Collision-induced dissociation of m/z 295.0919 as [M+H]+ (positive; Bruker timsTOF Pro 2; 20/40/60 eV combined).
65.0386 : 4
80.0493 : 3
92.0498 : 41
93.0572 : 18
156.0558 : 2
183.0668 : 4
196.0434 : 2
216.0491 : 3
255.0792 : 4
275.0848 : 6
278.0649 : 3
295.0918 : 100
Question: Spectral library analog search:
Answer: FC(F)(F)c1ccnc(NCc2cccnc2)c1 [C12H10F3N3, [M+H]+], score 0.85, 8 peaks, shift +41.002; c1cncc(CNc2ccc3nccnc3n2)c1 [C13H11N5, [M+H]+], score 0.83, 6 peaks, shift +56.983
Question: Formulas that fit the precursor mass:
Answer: C12H9F3N6 (+1.9 ppm), C12H17F2O4P (+4.7 ppm), C9H10N8O4 (+7.2 ppm), C15H16FO3P (+8.5 ppm); 49 CHNOPSFCl formulas within 10 ppm
Question: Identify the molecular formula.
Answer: C12H9F3N6
Question: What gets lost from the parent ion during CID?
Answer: FH (hydrogen fluoride) to 275.0848
Question: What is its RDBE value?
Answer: 10
Question: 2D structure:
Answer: [nH]1cnc2c(NCc3cccnc3)nc(C(F)(F)F)nc12
